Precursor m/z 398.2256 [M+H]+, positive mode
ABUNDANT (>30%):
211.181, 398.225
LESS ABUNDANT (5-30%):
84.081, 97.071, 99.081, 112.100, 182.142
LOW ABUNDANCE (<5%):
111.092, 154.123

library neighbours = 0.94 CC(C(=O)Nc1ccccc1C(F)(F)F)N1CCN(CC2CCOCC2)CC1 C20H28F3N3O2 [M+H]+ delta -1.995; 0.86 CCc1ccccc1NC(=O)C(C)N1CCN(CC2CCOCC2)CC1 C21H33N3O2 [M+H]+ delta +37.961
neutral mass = 397.2177
candidate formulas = C15H35N5O3S2 (+0.5 ppm), C20H29F2N3O3 (+1.6 ppm), C16H28FN9S (+2.7 ppm), C16H25F2N9O (+8.3 ppm); 55 CHNOPSFCl formulas within 10 ppm
formula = C20H29F2N3O3
rdbe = 7
smiles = CC(C(=O)Nc1ccccc1OC(F)F)N1CCN(CC2CCOCC2)CC1
instrument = Bruker timsTOF Pro 2
collision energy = stepped 20/40/60 eV
ccs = 190.5
